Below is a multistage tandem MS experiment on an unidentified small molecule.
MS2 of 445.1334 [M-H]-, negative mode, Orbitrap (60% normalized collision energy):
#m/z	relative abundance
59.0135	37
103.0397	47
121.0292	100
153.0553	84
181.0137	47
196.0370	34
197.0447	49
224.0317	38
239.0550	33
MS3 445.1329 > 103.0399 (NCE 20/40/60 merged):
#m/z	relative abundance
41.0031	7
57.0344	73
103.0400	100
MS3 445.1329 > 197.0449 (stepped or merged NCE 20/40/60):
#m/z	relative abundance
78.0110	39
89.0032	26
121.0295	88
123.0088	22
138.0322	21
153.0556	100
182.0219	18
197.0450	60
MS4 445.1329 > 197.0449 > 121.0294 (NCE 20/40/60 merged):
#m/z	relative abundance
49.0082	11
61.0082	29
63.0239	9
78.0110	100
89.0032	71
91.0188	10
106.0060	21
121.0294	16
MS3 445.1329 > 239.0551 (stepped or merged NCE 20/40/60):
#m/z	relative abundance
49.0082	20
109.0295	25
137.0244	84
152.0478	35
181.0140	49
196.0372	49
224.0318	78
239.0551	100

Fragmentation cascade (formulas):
C19H25O12- -(C15H18O9)-> C4H7O3-
C19H25O12- -(C10H16O7)-> C9H9O5- -(C2H4O3)-> C7H5O2-
C19H25O12- -(C8H14O6)-> C11H11O6-
{"formula": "C19H26O12", "class": "Hydrolyzable tannins", "smiles": "COc1cc(C(=O)OCC2OC(OC(C)(C)C(=O)O)C(O)C(O)C2O)cc(OC)c1O"}
